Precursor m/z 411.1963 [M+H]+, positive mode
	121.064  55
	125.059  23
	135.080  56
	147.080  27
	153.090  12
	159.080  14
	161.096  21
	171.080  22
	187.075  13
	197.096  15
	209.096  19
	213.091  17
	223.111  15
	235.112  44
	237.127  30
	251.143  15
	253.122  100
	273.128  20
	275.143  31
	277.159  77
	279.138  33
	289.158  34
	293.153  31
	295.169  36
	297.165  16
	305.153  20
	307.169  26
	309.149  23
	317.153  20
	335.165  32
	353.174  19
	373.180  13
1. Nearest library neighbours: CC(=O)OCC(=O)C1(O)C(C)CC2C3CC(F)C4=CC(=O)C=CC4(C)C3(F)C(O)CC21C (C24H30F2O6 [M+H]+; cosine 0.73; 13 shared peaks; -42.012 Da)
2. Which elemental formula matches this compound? C22H28F2O5
3. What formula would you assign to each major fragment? 253.122 C17H17O2+; 135.080 C9H11O+; 121.064 C8H9O+
4. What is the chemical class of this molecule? Steroids and steroid derivatives / Hydroxysteroids
5. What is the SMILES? CC1CC2C3CC(F)C4=CC(=O)C=CC4(C)C3(F)C(O)CC2(C)C1(O)C(=O)CO
6. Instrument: Orbitrap ID-X
7. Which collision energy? NCE 20
